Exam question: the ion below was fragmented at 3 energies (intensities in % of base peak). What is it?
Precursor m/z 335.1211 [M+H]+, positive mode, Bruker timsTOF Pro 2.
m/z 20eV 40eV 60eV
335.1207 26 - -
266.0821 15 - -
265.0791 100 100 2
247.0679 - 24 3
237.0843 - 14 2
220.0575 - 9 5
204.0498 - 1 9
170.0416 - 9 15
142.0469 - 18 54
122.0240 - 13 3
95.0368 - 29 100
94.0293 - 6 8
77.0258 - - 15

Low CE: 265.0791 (C13H11F2N2O2+) most intense. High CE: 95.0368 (C5H5NO+) most intense.
FRAGMENTS: 265.0791 C13H11F2N2O2+; 247.0679 C13H9F2N2O+; 237.0843 C12H11F2N2O+; 170.0416 C8H6F2NO+; 142.0469 C7H6F2N+; 122.0240 C6H4NO2+; 95.0368 C5H5NO+; 77.0258 C5H3N+
FORMULA: C17H16F2N2O3
SMILES: CN(C(=O)c1ccnc(OC2CCOC2)c1)c1ccc(F)c(F)c1
